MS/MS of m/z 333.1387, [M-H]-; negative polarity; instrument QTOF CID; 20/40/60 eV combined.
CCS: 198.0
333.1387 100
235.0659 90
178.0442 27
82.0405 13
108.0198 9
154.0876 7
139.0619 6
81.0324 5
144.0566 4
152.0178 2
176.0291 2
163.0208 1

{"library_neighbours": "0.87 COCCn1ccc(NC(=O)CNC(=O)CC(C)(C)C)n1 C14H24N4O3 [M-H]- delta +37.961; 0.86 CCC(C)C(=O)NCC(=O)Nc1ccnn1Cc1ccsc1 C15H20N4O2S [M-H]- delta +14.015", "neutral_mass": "334.1463", "candidate_formulas": "C16H22N4O2S (-1.1 ppm), C9H25ClFN6O2P (+3.2 ppm), C17H23N2O3P (+4.0 ppm), C10H24F2N4O4S (-7.9 ppm), C23H23Cl (-8.5 ppm); 52 CHNOPSFCl formulas within 10 ppm", "formula": "C16H22N4O2S", "fragments": "235.0659 C10H11N4OS-, 178.0442 C8H8N3S-, 154.0876 C8H12NO2-, 108.0198 C4H2N3O-, 82.0405 C3H4N3-", "smiles": "n1(Cc2ccsc2)nccc1NC(=O)CNC(=O)CC(C)(C)C"}
